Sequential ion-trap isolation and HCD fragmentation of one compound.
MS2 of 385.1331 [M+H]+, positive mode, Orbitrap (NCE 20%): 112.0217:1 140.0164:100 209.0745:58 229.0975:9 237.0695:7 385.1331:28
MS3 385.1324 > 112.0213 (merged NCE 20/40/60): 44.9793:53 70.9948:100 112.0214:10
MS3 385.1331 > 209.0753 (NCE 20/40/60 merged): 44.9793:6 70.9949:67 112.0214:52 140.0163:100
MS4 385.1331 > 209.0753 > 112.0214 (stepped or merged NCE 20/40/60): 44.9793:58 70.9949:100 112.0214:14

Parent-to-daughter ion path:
C19H21N4O3S+ -(C14H15N3O3)-> C5H6NS+
C19H21N4O3S+ -(C9H8N2O2)-> C10H13N2OS+ -(C5H7NO)-> C5H6NS+
What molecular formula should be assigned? C19H20N4O3S
Title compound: 5-[1-(2,4-DIMETHYL-1,3-THIAZOLE-5-CARBONYL)PYRROLIDIN-2-YL]-3-(4-METHOXYPHENYL)-1,2,4-OXADIAZOLE
Suggested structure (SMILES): COc1ccc(-c2noc(C3CCCN3C(=O)c3sc(C)nc3C)n2)cc1
